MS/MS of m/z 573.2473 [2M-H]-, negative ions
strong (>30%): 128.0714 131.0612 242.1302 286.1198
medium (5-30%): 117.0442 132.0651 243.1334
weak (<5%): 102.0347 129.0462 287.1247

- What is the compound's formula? C15H17N3O3
- Precursor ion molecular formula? C30H33N6O6-
- Assign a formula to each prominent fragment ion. 286.1198 C15H16N3O3-; 242.1302 C14H16N3O-; 131.0612 C8H7N2-; 128.0714 C6H10NO2-; 117.0442 C7H5N2-
- SMILES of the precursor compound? CC1CN(C(=O)Cn2ncc3ccccc32)CC1C(=O)O
- Instrument: Bruker timsTOF Pro 2
- CE: 60 eV
- Collision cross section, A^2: 231.9
